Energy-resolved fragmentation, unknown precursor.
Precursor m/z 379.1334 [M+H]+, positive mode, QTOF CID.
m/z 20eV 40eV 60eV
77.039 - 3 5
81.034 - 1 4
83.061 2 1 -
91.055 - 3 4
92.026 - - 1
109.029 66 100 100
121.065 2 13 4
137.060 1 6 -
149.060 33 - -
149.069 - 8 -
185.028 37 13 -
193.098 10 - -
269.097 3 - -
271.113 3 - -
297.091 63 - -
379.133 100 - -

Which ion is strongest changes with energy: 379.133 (C18H23N2O5S+) at the low end, 109.029 (C6H5O2+) at the high end.
Q: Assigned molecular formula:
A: C18H22N2O5S
Q: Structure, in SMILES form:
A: c1(C(=O)N2CCN(S(=O)(=O)c3ccc(OCC)cc3)CC2)occc1C
